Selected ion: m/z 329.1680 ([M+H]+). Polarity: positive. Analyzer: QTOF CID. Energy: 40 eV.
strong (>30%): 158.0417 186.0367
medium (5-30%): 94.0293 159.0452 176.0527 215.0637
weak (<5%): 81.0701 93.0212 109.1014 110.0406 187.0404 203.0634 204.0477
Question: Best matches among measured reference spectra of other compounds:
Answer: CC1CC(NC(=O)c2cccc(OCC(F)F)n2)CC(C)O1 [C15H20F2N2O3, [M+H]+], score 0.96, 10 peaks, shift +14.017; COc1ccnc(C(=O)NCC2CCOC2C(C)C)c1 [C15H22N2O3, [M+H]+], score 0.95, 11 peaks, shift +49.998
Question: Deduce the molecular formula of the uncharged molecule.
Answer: C16H22F2N2O3
Question: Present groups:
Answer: amide; pyridine
Question: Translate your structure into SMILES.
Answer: CC1CC(CCNC(=O)c2cccc(OCC(F)F)n2)CCO1
Question: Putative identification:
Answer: 6-(2,2-difluoroethoxy)-N-[2-(2-methyloxan-4-yl)ethyl]pyridine-2-carboxamide
